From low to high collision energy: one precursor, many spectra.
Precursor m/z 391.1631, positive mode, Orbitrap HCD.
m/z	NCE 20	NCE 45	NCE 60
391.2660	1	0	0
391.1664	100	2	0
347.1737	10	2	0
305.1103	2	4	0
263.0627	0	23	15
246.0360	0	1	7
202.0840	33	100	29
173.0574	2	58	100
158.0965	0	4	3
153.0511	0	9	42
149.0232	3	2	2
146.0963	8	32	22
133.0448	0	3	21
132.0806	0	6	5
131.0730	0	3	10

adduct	[M+H]+
fragments	347.1737 C20H22F3N2+; 263.0627 C13H9F2N2O2+; 202.0840 C10H11F3N+; 173.0574 C9H8F3+; 153.0511 C9H7F2+; 146.0963 C10H12N+; 133.0448 C9H6F+
formula	C21H21F3N2O2
smiles	O=C1Nc2ccccc2C2(CCN(CCc3ccc(C(F)(F)F)cc3)CC2)O1
